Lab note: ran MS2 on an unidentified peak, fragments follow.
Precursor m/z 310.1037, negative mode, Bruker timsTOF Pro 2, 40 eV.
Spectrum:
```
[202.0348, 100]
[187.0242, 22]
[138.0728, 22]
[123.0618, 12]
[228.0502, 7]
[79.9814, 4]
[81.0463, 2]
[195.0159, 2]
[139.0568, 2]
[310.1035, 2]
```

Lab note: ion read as [M-H]-, so M = 310.1037 + 1.0073 = 311.1110 Da.
10 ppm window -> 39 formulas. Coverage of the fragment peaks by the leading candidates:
C12H12F3N7 +1.1 ppm, 98%
C11H19F2N3O3S -1.7 ppm, 99%
C14H18FN3O2S +1.9 ppm, 100%
C12H23FNO3PS -3.4 ppm, 99%
C9H19ClFN7S +4.7 ppm, 98%
Scoring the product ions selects C14H18FN3O2S (mass error +1.9 ppm, RDBE 7).
Main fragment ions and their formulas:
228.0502 C10H11FNO2S-, loss of C4H6N2
202.0348 C8H9FNO2S-, loss of C6H8N2
187.0242 C8H8FO2S-, loss of C6H9N3
123.0618 C8H8F-, loss of C6H9N3O2S
79.9814 H2NO2S-, loss of C14H15FN2
Here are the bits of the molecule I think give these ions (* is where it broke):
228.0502 *C(C)NS(=O)(=O)c1cc(C)c(F)c(C)c1
202.0348 *NS(=O)(=O)c1cc(C)c(F)c(C)c1
187.0242 *S(=O)(=O)c1cc(C)c(F)c(C)c1
123.0618 *c1cc(C)c(F)c(C)c1
This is 4-fluoro-3,5-dimethyl-N-[1-(1-methyl-1H-pyrazol-4-yl)ethyl]benzene-1-sulfonamide (C14H18FN3O2S): c1nn(C)cc1C(C)NS(=O)(=O)c1cc(C)c(F)c(C)c1
